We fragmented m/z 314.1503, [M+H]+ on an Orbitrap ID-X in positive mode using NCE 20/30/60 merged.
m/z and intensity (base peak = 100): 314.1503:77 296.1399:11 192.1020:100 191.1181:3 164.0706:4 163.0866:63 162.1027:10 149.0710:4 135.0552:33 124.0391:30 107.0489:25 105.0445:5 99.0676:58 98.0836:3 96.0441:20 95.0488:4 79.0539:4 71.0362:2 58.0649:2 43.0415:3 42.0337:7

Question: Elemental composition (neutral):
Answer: C17H19N3O3
Question: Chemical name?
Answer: N-{3-[(2-phenoxyacetyl)amino]propyl}-2-pyridinecarboxamide
Question: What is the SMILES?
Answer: O=C(COc1ccccc1)NCCCNC(=O)c1ccccn1
